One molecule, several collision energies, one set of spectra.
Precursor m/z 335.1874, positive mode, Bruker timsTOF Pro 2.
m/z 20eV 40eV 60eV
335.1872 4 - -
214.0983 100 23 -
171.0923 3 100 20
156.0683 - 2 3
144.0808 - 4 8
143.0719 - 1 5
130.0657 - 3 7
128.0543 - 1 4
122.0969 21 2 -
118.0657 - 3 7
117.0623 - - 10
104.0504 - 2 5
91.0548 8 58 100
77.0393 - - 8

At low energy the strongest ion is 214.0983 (C12H12N3O+), but at high energy 91.0548 (C7H7+) outgrows it.
What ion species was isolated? [M+H]+. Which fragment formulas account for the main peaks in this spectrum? 214.0983 C12H12N3O+, 171.0923 C11H11N2+, 122.0969 C8H12N+, 91.0548 C7H7+. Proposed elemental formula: C20H22N4O. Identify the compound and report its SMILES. CN(Cc1ccccc1)C(=O)NCCc1ccn(-c2ccccc2)n1.
